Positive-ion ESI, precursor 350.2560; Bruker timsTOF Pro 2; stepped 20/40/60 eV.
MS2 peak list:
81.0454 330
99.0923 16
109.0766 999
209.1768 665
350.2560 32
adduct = [M+H]+
candidate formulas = C18H31N5O2 (+2.7 ppm), C15H35N5O2S (-6.9 ppm), C16H30F3N5 (+9.7 ppm); 11 CHNOPSFCl formulas within 10 ppm
formula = C18H31N5O2
rdbe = 6
groups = methoxy, tertiary amine, urea, pyrazole
smiles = CCn1cc(CN2CCCN(C(=O)NC3CCCC3OC)CC2)cn1
